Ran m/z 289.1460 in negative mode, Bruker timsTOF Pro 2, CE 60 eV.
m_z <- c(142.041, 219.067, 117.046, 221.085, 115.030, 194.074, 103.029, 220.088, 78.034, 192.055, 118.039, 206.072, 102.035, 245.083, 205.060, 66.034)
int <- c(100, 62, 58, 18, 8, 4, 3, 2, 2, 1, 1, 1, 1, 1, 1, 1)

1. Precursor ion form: [M-H]-
2. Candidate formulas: C18H18N4 (+0.4 ppm), C7H20F2N6O4 (+6.4 ppm), C12H23ClN4O2 (+8.0 ppm); 20 CHNOPSFCl formulas within 10 ppm
3. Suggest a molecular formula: C18H18N4
4. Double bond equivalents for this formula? 12
5. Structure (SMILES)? c1cncc(-c2nc(NC3CCCC3)c3ccccc3n2)c1
